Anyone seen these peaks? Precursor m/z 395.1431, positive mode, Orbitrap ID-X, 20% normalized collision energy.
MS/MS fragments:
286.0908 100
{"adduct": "[M+H]+", "neutral_mass": "394.1363", "formula": "C19H23FN2O4S", "fragments": "286.0908 C13H17FNO3S+", "smiles": "COc1ccc(F)cc1S(=O)(=O)N1CCC(COc2ncccc2C)CC1"}
